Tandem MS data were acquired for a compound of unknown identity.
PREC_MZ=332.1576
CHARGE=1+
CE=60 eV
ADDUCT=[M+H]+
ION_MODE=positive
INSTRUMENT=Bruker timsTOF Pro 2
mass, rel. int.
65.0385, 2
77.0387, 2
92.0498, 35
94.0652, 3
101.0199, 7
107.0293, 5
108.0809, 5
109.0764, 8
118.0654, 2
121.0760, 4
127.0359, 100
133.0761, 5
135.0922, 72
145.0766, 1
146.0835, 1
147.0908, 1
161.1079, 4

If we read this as [M+H]+, the neutral should be 332.1576 - 1.0073 = 331.1503 Da.
Formula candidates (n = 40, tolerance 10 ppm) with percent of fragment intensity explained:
C15H20F3N3O2 -1.3 ppm, 100%
C18H19F2N3O +2.1 ppm, 100%
C11H16F3N9 +6.8 ppm, 100%
Fragment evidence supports C18H19F2N3O and C11H16F3N9 equally; accepted formula C18H19F2N3O at +2.1 ppm with RDBE 10.
Fragment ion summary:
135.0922 C8H11N2+, loss of C10H9F2NO
133.0761 C8H9N2+, loss of C10H11F2NO
127.0359 C7H5F2+, loss of C11H15N3O
109.0764 C6H9N2+, loss of C12H11F2NO
92.0498 C6H6N+, loss of C12H14F2N2O
Likely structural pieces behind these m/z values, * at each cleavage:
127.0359 *Cc1ccc(F)c(F)c1
109.0764 *N(*)c1cc(C)ccn1
92.0498 *c1cc(C)ccn1
The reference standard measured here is 2-(3,4-difluorophenyl)-1-[4-(4-methylpyridin-2-yl)piperazin-1-yl]ethan-1-one, C18H19F2N3O, Cc1ccnc(N2CCN(C(=O)Cc3ccc(F)c(F)c3)CC2)c1.
